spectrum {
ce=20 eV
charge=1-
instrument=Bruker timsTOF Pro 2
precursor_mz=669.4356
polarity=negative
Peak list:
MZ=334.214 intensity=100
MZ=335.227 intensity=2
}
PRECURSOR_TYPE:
[2M-H]-
Best-fit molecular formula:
C18H29N3O3
